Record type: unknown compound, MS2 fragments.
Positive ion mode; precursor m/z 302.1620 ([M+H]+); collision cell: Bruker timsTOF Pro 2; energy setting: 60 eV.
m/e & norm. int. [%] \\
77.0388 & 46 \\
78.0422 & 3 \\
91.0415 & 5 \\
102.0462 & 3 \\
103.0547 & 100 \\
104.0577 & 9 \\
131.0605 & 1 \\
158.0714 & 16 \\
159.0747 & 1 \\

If [M+H]+ is correct, the neutral compound is 302.1620 - 1.0073 = 301.1547 Da.
How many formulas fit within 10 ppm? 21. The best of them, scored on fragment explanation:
C12H20FN5O3 -1.0 ppm, 91%
C13H24N3O3P -2.7 ppm, 91%
C15H19N5O2 +2.8 ppm, 100%
Chosen: C15H19N5O2. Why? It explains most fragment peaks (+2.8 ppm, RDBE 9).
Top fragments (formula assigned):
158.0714 C9H8N3+, loss of C6H12N2O2
77.0388 C6H5+, loss of C9H15N5O2; phenyl
Explained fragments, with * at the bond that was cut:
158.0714 *Cc1cnn(-c2ccccc2)n1
77.0388 *c1ccccc1
Formula C15H19N5O2 - structure COC1CC(C(N)=O)N(Cc2cnn(-c3ccccc3)n2)C1.
